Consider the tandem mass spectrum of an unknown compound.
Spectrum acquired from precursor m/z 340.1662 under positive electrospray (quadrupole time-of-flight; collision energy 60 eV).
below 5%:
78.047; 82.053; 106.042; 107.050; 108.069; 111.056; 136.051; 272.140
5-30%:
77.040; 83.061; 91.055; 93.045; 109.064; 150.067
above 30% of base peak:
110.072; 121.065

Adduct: [M+H]+
Formula: C19H21N3O3
Smiles: c1cc(NC(=O)CCc2ccc(OC)cc2)cnc1NC(=O)C1CC1
Name: N-{5-[3-(4-methoxyphenyl)propanamido]pyridin-2-yl}cyclopropanecarboxamide
